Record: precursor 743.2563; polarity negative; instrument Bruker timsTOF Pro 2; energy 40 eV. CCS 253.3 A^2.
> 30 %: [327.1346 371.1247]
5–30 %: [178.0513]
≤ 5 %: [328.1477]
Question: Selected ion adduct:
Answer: [2M-H]-
Question: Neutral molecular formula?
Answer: C19H20N2O6
Question: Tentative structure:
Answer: COc1ccc(CN2CC(C(=O)NCc3ccc(C(=O)O)o3)CC2=O)cc1
